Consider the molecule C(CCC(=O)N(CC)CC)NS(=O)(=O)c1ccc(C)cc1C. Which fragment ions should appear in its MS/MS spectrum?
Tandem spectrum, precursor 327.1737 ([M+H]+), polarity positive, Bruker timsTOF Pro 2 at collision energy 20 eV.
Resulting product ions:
74.0966 113
105.0703 88
142.1231 999
169.0323 112
254.0849 76
327.1743 222
Collision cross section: 178.2
